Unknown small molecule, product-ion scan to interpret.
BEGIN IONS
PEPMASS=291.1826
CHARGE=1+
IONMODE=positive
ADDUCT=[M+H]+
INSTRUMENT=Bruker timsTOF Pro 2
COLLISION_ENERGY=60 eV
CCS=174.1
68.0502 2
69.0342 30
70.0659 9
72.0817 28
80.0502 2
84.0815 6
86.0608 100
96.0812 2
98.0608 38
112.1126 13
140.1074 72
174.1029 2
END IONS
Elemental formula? C15H22N4O2
Propose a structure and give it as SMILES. CC(C)C(C(=O)Nc1cc(C2CC2)n[nH]1)N1CCCC1=O
